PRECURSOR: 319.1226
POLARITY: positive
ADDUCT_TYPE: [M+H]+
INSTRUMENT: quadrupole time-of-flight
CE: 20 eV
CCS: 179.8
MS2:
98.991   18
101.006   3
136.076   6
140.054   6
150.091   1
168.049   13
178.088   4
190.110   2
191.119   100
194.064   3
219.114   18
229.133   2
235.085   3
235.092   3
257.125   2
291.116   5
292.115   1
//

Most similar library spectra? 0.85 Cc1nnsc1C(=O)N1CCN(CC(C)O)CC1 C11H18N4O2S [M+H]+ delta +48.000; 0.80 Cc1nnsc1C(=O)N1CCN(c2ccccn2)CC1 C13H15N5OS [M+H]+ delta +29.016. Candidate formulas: C15H18N4O2S (+0.9 ppm), C23H14N2 (-1.2 ppm), C10H24FN2O4PS (-7.9 ppm); 59 CHNOPSFCl formulas within 10 ppm. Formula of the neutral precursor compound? C15H18N4O2S. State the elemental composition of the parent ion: C15H19N4O2S+. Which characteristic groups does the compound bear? amide; methoxy; aniline nitrogen; benzene ring; piperazine. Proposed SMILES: COc1cccc(N2CCN(C(=O)c3snnc3C)CC2)c1.
